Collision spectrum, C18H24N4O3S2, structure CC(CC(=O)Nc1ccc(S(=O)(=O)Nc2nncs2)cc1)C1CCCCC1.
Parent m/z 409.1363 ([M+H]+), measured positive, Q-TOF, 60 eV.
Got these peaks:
30-100%: [92.050 / 108.045]
5-30%: [80.050 / 93.071 / 107.086 / 109.102 / 135.118 / 156.012]
Collision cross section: 210.6
